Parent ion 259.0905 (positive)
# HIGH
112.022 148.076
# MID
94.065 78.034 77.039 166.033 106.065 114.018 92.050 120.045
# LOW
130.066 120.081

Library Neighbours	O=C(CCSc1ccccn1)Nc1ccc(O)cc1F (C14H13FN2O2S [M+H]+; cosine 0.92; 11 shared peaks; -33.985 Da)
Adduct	[M+H]+
Neutral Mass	258.0827
Formula	C14H14N2OS
Groups	amide; thioether; benzene ring; pyridine
Smiles	O=C(CCSc1ccccn1)Nc1ccccc1
Instrument	Bruker timsTOF Pro 2
Collision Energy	20/40/60 eV combined
Ccs	157.3
